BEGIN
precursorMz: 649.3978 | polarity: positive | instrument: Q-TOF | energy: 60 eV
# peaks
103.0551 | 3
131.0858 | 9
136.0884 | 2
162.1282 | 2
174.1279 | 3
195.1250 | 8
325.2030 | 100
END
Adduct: [2M+H]+
Formula: C19H24N4O
Precursor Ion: C38H49N8O2+
Fragments: 325.2030 C19H25N4O+, 195.1250 C9H15N4O+, 131.0858 C10H11+
Groups: amide, benzene ring
Name: N,3-dimethyl-N-[(1-phenylcyclopropyl)methyl]-5H,6H,7H,8H-[1,2,4]triazolo[4,3-a]pyridine-6-carboxamide
Smiles: C1CC(C(=O)N(C)CC2(c3ccccc3)CC2)Cn2c(C)nnc21
